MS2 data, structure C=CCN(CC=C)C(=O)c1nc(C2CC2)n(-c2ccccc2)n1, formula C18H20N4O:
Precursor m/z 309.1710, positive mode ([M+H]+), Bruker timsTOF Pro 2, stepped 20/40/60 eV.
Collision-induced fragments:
**LARGE (>30%)** 212.083 [C12H10N3O+], 309.172 [C18H21N4O+]
**MEDIUM (5-30%)** 77.039 [C6H5+], 90.035, 117.046, 226.135, 251.130 [C15H15N4+]
**SMALL (<5%)** 89.040, 144.081, 145.040, 230.095, 252.122, 269.141 [C15H17N4O+]
CCS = 175.1
